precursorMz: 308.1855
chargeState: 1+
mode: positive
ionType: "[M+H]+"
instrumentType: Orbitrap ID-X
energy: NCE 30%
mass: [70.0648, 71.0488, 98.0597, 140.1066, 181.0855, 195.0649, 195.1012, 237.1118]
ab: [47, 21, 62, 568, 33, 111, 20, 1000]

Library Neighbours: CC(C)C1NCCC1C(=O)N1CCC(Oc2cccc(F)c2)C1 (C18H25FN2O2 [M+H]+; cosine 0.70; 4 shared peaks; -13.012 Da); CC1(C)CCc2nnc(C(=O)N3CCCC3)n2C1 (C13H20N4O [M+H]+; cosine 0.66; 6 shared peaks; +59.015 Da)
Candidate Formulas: C17H25NO4 (-0.4 ppm), C12H26ClN5O2 (+2.3 ppm), C14H26FNO5 (-4.2 ppm), C10H22FN7O3 (+4.6 ppm); 10 CHNOPSFCl formulas within 5 ppm
Formula: C17H25NO4
Diagnostic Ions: 70.0648 = pyrrolinium (proline/pyrrolidine immonium)
Class: Carbonyl compounds
Groups: ketone, methoxy, tertiary amine, benzene ring, pyrrolidine
Smiles: COc1cc(OC)c(C(=O)CCCN2CCCC2)c(OC)c1
Name: Buflomedil
